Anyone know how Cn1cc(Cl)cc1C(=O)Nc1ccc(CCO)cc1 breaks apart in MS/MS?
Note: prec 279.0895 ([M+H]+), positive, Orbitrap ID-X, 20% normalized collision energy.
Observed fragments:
peak,m/z,rel. int.,annotation
1,142.0051,100,C6H5ClNO+
2,116.0258,65,C5H7ClN+
3,261.0788,32,C14H14ClN2O+
4,279.0897,20,C14H16ClN2O2+
5,146.0597,14,C9H8NO+
6,135.0438,7,
7,192.0653,5,
8,88.1117,5,
9,121.0645,4,C8H9O+
10,136.0753,2,C8H10NO+
